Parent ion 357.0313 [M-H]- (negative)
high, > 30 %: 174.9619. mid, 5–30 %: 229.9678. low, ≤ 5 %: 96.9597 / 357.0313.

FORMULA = C14H15ClN2O5S
FRAGMENTS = 229.9678 C8H5ClNO3S-, 174.9619 C6H4ClO2S-
SMILES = O=C(O)c1ccc(S(=O)(=O)N2CC(=O)N(CC3CC3)C2)cc1Cl
NAME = 2-chloro-4-{[3-(cyclopropylmethyl)-4-oxoimidazolidin-1-yl]sulfonyl}benzoic acid
INSTRUMENT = Orbitrap ID-X
COLLISION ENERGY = stepped or merged NCE 15/20/60
